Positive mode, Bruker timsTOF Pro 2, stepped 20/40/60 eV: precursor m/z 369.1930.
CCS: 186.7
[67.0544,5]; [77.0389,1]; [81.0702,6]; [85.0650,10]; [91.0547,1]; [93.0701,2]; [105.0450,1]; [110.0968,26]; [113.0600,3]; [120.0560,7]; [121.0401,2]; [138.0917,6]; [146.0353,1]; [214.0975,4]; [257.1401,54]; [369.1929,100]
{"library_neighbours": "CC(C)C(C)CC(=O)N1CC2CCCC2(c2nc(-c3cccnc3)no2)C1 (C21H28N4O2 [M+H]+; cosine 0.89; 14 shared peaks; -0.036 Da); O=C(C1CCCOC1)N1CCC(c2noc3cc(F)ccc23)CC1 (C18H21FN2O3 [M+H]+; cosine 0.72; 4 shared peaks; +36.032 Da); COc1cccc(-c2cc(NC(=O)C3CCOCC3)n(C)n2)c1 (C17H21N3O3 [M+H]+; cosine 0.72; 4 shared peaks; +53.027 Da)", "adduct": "[M+H]+", "candidate_formulas": "C20H24N4O3 (+2.4 ppm), C17H28ClF3N2O (+4.1 ppm), C18H21FN8 (-4.3 ppm); 58 CHNOPSFCl formulas within 10 ppm", "formula": "C20H24N4O3", "precursor_ion": "C20H25N4O3+", "fragments": "257.1401 C14H17N4O+; 110.0968 C7H12N+; 85.0650 C5H9O+", "groups": "amide, pyridine, pyrrolidine", "smiles": "C1CCC2(c3nc(-c4cccnc4)no3)CN(C(=O)C3CCCOC3)CC12", "name": "3-{5-[(3aS,6aS)-2-(oxane-3-carbonyl)-octahydrocyclopenta[c]pyrrol-3a-yl]-1,2,4-oxadiazol-3-yl}pyridine"}
